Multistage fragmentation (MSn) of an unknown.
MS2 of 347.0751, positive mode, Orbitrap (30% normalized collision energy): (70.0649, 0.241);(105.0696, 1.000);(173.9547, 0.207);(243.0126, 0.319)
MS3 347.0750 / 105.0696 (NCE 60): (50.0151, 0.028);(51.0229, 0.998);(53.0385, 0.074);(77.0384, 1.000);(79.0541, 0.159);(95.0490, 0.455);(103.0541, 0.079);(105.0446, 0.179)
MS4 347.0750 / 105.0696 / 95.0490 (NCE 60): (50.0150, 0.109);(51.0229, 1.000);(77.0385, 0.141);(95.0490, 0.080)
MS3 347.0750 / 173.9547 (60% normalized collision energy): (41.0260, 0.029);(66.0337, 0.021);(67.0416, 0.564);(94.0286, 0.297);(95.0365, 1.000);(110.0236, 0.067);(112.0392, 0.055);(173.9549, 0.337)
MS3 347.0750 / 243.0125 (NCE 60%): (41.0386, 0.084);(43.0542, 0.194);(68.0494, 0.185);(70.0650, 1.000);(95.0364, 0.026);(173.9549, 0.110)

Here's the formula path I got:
C17H20BrN2O+, minus C9H11BrN2O gives C8H9+
C17H20BrN2O+, minus C12H15N gives C5H5BrNO+
C17H20BrN2O+, minus C8H8 gives C9H12BrN2O+
1. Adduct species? [M+H]+
2. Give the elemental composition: C17H19BrN2O
3. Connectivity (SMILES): CC(c1ccccc1)N1CCC(Oc2ccncc2Br)C1
4. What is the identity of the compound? 3-bromo-4-{[1-(1-phenylethyl)pyrrolidin-3-yl]oxy}pyridine
